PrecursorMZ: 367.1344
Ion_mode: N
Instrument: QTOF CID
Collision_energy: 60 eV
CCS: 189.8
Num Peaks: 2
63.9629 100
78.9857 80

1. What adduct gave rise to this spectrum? [M-H]-
2. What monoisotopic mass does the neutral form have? 368.1406
3. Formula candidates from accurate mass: C19H26Cl2N2O (-1.5 ppm), C17H24N2O5S (+2.9 ppm), C14H28N2O5S2 (-6.2 ppm); 94 CHNOPSFCl formulas within 10 ppm
4. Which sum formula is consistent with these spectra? C17H24N2O5S
5. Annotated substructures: amide, sulfone, tertiary amine, benzene ring
6. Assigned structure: CCN(CC(=O)NC1(C)CCS(=O)(=O)C1)Cc1ccc2c(c1)OCO2
7. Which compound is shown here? 2-{[(1,3-dioxaindan-5-yl)methyl](ethyl)amino}-N-(3-methyl-1,1-dioxo-1lambda6-thiolan-3-yl)acetamide
